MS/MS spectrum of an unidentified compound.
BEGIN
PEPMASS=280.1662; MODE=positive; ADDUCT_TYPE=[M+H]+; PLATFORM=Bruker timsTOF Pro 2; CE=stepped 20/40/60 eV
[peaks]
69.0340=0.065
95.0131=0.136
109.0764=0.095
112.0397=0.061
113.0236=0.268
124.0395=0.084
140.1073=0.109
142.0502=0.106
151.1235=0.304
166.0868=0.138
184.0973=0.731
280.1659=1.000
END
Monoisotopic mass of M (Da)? 279.1583
Best-matching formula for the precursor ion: C14H22N3O3+
Candidate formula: C14H21N3O3
Resolved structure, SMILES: O=C(NCC(C)Cn1nc(C)cc1C)C1(C(=O)O)CC1
